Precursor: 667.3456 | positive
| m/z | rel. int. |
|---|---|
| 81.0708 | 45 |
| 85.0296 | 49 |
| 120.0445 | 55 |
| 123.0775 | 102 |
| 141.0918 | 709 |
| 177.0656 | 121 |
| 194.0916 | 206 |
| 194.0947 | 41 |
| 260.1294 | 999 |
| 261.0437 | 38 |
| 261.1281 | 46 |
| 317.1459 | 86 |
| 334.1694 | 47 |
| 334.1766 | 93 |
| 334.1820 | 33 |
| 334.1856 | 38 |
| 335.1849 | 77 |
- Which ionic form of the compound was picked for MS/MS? [2M+H]+
- Suggest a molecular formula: C17H23N3O4
- Ion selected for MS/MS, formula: C34H47N6O8+
- Product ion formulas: 260.1294 C15H18NO3+; 194.0916 C9H12N3O2+; 141.0918 C8H13O2+
- Translate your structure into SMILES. NC(=O)CNC(=O)c1ccc(NC(=O)CCC2CCCCO2)cc1
- Best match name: N-{4-[(carbamoylmethyl)carbamoyl]phenyl}-3-(oxan-2-yl)propanamide
- MS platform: Bruker timsTOF Pro 2
- Which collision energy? 40 eV
- Collision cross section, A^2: 264.7
